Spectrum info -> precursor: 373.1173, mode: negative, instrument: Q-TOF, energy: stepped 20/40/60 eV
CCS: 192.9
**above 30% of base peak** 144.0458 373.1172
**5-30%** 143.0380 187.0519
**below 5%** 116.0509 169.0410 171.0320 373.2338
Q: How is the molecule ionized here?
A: [M-H]-
Q: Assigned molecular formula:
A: C20H17F3N2O2
Q: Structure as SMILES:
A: Cc1ccc(C(CC(F)(F)F)NC(=O)c2c[nH]c(=O)c3ccccc23)cc1
